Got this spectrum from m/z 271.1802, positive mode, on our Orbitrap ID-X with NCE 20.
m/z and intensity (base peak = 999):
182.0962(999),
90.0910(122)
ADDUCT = [M+H]+
FORMULA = C17H22N2O
SMILES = CN(C)CCOC(C)(c1ccccc1)c1ccccn1
NAME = UNII-WC177DTO9Q
